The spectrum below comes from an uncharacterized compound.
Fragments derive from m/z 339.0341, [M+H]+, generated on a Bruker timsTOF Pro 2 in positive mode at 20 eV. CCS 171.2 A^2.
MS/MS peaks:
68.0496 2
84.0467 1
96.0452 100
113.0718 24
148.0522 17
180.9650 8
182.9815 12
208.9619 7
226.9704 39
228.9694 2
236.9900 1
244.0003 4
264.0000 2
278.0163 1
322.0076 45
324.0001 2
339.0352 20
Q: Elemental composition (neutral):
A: C14H15BrN2O3
Q: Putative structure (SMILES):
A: c1(C)nocc1CNC(C)(C(=O)O)c1cccc(Br)c1
